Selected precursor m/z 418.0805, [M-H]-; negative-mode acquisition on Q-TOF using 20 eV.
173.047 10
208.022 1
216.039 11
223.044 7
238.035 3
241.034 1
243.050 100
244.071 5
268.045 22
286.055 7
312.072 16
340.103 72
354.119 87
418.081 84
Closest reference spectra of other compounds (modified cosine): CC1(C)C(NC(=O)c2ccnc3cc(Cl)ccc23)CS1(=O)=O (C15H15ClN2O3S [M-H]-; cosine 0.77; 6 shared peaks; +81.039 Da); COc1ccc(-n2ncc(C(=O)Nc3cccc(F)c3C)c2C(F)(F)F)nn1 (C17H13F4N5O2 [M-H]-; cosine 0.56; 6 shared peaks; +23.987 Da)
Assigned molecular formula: C15H16F3N5O4S
Which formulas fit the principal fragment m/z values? 354.119 C15H15F3N5O2-, 340.103 C14H13F3N5O2-, 243.050 C9H6F3N4O-
Moieties: amide, sulfone, methoxy, pyrazole, trifluoromethyl
Best-matching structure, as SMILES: CC1(C)C(NC(=O)c2cnn(-c3ccc(OC)nn3)c2C(F)(F)F)CS1(=O)=O
